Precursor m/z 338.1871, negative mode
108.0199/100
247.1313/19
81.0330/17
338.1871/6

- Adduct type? [M-H]-
- Assigned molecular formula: C20H25N3O2
- Can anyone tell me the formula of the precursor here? C20H24N3O2-
- Deduced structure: O=C(Nc1cnn(Cc2ccccc2)c1)C1CC2CC(O)CC(C2)C1
- MS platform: Bruker timsTOF Pro 2
- Collision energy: 40 eV
- CCS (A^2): 197.8
